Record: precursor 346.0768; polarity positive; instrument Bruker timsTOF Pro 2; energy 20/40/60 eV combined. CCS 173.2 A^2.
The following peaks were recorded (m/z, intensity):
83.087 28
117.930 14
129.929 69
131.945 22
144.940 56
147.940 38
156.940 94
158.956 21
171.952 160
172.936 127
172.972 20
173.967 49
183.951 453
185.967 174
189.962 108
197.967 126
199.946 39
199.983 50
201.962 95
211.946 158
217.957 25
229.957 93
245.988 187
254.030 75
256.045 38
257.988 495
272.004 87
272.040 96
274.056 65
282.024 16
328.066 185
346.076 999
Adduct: [M+H]+
Formula: C13H20BrN3O3
Smiles: CCOC(=O)c1ncc(Br)c(NCC(O)C(C)(C)C)n1
